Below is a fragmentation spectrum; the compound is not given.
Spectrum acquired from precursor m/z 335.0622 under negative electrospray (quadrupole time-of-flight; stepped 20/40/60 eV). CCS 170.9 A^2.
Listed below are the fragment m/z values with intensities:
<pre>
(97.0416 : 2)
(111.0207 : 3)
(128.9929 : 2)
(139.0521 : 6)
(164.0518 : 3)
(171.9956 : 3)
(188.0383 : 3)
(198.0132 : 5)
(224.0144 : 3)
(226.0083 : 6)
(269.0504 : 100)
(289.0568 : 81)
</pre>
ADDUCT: [M+HCOO]-
NEUTRAL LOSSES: CH2O2 (formic acid from the adduct) to 289.0568
FORMULA: C12H13ClF2N2O2
SMILES: CC(NC(=O)c1ccc(F)c(Cl)c1)C(=O)NCCF
NAME: 2-[(3-chloro-4-fluorophenyl)formamido]-N-(2-fluoroethyl)propanamide
